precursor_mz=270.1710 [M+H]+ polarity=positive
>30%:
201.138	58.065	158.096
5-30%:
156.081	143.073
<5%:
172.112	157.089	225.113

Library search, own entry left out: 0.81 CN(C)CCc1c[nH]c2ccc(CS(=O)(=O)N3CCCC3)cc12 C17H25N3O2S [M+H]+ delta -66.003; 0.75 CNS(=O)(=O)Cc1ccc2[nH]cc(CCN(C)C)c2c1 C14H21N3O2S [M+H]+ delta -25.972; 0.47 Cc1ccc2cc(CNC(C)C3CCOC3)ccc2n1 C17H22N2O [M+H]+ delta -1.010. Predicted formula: C15H19N5. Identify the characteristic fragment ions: 58.065 = dimethyliminium. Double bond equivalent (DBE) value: 9. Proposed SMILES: CN(C)CCc1c[nH]c2ccc(Cn3cncn3)cc12. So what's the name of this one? rizatriptan. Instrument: Orbitrap ID-X. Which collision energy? merged NCE 15/20/30/60.
